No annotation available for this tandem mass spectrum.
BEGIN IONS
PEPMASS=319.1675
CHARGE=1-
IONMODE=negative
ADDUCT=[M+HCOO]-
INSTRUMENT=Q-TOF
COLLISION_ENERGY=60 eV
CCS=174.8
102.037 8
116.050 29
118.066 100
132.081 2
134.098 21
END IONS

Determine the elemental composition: C16H22N2O2. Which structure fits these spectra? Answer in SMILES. CC(C)C(C(=O)NC1CC2CCC1O2)c1cccnc1. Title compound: 3-methyl-N-{7-oxabicyclo[2.2.1]heptan-2-yl}-2-(pyridin-3-yl)butanamide.
